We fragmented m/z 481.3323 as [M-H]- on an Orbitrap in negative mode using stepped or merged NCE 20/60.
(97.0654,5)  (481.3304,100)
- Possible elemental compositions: C31H46O4 (-0.1 ppm), C22H48FN4O4P (-0.3 ppm), C25H47N4O3P (+2.1 ppm), C24H43F5N4 (-2.5 ppm), C25H51ClO6 (+4.5 ppm); 32 CHNOPSFCl formulas within 5 ppm
- State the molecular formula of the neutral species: C31H46O4
- Write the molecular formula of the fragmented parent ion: C31H45O4-
- Which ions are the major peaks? 97.0654 C6H9O-
- Which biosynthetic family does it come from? Terpenoids / Triterpenoids
- Suggested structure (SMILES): C=C(CCC(C(=O)O)C1C(O)CC2(C)C3=CCC4C(C)(C)C(=O)CCC4(C)C3=CCC12C)C(C)C
- Which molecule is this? Polyporenic acid C
- Known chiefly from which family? Polyporaceae
